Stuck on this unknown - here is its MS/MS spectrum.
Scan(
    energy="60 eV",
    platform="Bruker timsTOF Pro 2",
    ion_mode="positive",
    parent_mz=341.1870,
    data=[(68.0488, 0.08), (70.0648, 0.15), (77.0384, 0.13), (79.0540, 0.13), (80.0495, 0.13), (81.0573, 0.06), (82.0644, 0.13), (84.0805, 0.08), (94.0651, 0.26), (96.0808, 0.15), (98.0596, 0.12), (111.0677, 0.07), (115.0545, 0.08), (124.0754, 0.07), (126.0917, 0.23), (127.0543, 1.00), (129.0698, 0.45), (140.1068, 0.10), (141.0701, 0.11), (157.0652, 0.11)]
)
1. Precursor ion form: [M+H]+
2. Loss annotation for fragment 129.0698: C10H16N2O3
3. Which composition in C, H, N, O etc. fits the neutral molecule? C20H24N2O3
4. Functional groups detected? amide; tertiary amine; benzene ring; morpholine
5. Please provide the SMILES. O=C(COc1ccc2ccccc2c1)NCC1CN(C2CC2)CCO1
